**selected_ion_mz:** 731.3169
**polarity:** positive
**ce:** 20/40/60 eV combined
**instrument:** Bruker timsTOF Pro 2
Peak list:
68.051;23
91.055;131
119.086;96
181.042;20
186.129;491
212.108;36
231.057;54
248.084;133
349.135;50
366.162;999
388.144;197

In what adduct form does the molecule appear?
[2M+H]+
Neutral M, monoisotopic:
365.1540
What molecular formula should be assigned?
C21H20FN3O2
Compound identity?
N-(3-carbamoyl-4-fluorophenyl)-1-(1-phenylpropan-2-yl)-1H-pyrrole-2-carboxamide
Best-matching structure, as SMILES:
CC(Cc1ccccc1)n1cccc1C(=O)Nc1ccc(F)c(C(N)=O)c1
